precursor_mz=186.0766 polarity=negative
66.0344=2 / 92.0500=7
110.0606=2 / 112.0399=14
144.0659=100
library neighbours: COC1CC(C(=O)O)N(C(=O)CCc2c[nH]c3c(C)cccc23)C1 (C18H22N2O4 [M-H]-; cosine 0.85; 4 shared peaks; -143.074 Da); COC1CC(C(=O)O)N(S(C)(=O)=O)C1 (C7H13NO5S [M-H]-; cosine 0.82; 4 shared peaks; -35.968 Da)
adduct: [M-H]-
neutral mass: 187.0845
formula: C8H13NO4
fragments: 144.0659 C6H10NO3-, 112.0399 C5H6NO2-, 92.0500 C6H6N-
smiles: COC1CC(C(=O)O)N(C(C)=O)C1
instrument: Orbitrap ID-X
collision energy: NCE 30
